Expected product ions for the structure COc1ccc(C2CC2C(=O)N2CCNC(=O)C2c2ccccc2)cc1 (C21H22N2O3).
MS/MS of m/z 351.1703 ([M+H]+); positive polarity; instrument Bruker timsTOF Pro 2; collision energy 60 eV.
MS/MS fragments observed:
91.055:555 (C7H7+)
104.062:94 (C8H8+)
105.070:94 (C8H9+)
106.066:148 (C7H8N+)
107.050:141 (C7H7O+)
114.047:114 (C9H6+)
115.055:486 (C9H7+)
117.070:216 (C9H9+)
119.086:70 (C9H11+)
121.065:51 (C8H9O+)
127.055:112 (C10H7+)
128.063:113 (C10H8+)
131.050:384 (C9H7O+)
132.058:566 (C9H8O+)
142.042:411 (C10H6O+)
144.058:151 (C10H8O+)
147.082:601 (C10H11O+)
157.066:294 (C11H9O+)
160.053:1000 (C10H8O2+)
175.076:64 (C11H11O2+)
CCS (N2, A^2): 186.7
